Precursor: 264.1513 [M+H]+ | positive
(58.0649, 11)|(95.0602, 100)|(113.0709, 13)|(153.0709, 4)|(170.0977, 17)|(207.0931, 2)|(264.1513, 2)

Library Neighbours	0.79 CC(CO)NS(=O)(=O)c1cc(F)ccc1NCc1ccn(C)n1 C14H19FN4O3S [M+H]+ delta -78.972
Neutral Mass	263.1434
Formula	C14H18FN3O
Fragments	170.0977 C9H13FNO+; 153.0709 C9H10FO+; 95.0602 C5H7N2+; 58.0649 C3H8N+
Smiles	Cc1cc(CNC(C)COc2ccc(F)cc2)n[nH]1
Instrument	Orbitrap ID-X
Collision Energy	NCE 30%
